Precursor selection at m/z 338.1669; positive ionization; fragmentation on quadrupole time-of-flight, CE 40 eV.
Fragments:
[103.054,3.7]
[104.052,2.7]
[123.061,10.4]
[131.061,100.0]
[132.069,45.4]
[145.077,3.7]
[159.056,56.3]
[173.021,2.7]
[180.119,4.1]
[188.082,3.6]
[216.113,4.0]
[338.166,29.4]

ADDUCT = [M+H]+
FORMULA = C20H20FN3O
SMILES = O=C(Cc1c[nH]c2ncccc12)N(CCc1cccc(F)c1)C1CC1
